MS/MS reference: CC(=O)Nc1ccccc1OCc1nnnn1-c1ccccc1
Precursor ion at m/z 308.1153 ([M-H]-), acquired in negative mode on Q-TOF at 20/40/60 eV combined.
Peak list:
#Peak m/z	rel. int.
92.051	67
107.038	14
108.045	29
117.045	24
131.037	30
150.056	14
223.088	57
265.099	100
CCS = 168.2
